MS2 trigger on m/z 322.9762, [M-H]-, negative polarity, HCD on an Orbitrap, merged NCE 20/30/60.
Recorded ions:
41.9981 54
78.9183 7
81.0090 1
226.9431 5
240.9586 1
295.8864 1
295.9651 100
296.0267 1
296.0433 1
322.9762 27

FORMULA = C9H8BrF3N4O
SMILES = Cc1c(Br)c(C(F)(F)F)nn1CC(=O)NCC#N
NAME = 2-[4-bromo-5-methyl-3-(trifluoromethyl)-1H-pyrazol-1-yl]-N-(cyanomethyl)acetamide
